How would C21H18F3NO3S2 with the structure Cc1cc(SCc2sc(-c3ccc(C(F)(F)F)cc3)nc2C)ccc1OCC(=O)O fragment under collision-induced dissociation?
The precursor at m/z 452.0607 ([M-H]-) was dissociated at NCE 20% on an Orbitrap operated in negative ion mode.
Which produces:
strong (>30%): 138.0140 394.0532
medium (5-30%): 452.0584
weak (<5%): 123.0269 196.0191
